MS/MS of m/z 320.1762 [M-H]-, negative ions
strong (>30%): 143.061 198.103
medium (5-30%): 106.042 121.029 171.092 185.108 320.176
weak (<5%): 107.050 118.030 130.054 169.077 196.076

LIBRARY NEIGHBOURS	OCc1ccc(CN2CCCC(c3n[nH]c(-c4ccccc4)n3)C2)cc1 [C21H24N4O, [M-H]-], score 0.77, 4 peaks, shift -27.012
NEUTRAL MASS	321.1841
CANDIDATE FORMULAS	C20H23N3O (-2.0 ppm), C15H23F4N3 (+2.1 ppm), C13H20FN9 (+2.8 ppm), C12H25ClFN7 (-2.9 ppm), C14H28ClN3O3 (+4.8 ppm); 8 CHNOPSFCl formulas within 5 ppm
FORMULA	C20H23N3O
SMILES	C1C(c2nc3ccccc3[nH]2)CCCN1Cc1ccc(OC)cc1
INSTRUMENT	Orbitrap ID-X
COLLISION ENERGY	NCE 60
